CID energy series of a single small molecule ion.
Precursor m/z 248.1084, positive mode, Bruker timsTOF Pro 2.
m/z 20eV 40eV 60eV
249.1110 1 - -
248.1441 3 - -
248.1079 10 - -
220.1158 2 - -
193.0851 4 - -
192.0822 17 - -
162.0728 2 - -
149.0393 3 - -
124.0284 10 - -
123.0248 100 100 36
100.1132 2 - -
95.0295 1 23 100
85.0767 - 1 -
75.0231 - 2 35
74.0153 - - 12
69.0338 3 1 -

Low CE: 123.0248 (C7H4FO+) most intense. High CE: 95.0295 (C6H4F+) most intense.
Adduct	[M+H-H2O]+
Fragments	192.0822 C11H11FNO+, 123.0248 C7H4FO+, 95.0295 C6H4F+, 75.0231 C6H3+, 74.0153 C6H2+
Formula	C14H16FNO3
Smiles	CC(CN(C(=O)c1ccccc1F)C1CC1)C(=O)O
